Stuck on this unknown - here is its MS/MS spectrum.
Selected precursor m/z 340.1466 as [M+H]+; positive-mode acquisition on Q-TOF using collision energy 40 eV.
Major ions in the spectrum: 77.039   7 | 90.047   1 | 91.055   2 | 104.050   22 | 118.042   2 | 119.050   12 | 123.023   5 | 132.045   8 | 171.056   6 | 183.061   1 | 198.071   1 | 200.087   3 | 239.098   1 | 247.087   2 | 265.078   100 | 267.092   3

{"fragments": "265.078 C16H10FN2O+; 132.045 C8H6NO+; 119.050 C8H7O+", "formula": "C19H18FN3O2", "groups": "amide; tertiary amine; benzene ring; aryl fluoride", "smiles": "CN(C)Cc1cccc(C(=O)Nc2cc(-c3ccccc3F)on2)c1"}
